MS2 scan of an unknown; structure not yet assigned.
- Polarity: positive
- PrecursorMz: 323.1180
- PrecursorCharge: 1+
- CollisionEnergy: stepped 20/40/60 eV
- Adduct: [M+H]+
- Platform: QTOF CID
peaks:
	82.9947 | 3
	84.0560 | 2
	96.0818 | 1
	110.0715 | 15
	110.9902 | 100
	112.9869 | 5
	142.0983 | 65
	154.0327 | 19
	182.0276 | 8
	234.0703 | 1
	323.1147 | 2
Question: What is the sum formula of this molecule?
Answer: C14H18N4O3S
Question: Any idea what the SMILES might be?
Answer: COCCn1ccc(NC(=O)C(C)NC(=O)c2cccs2)n1
